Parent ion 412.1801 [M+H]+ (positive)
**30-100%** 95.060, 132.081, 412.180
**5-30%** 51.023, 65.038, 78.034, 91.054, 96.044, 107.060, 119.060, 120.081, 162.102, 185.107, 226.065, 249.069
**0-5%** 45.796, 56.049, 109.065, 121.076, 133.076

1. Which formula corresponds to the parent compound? C21H25N5O2S
2. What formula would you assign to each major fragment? 249.069 C12H13N2O2S+, 185.107 C12H13N2+, 162.102 C9H12N3+, 132.081 C9H10N+, 120.081 C8H10N+, 95.060 C5H7N2+, 91.054 C7H7+, 51.023 C4H3+
3. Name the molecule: 1-{[3,5-DIMETHYL-1-(4-METHYLPHENYL)-1H-PYRAZOL-4-YL]SULFONYL}-4-(PYRIDIN-2-YL)PIPERAZINE
4. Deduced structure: Cc1ccc(-n2nc(C)c(S(=O)(=O)N3CCN(c4ccccn4)CC3)c2C)cc1
5. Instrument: Orbitrap ID-X, MSn scans merged into one pseudo-MS2
6. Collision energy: stepped or merged NCE 20/40/45/60
